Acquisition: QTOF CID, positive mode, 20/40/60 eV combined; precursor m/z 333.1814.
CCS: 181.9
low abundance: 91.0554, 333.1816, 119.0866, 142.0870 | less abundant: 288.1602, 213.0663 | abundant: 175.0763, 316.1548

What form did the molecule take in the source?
[M+H]+
Mass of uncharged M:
332.1736
From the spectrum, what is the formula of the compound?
C18H24N2O4
What's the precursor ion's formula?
C18H25N2O4+
Losses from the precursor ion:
H3N (ammonia) to 316.1548; CH3NO (formamide (or NH3 + CO)) to 288.1602
Predicted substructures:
amide; phenol; benzene ring
Please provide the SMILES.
NC(=O)C1(CNC(=O)c2cc3c(cc2O)CCCC3)CCOCC1
Assigned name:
4-{[(3-hydroxy-5,6,7,8-tetrahydronaphthalen-2-yl)formamido]methyl}oxane-4-carboxamide
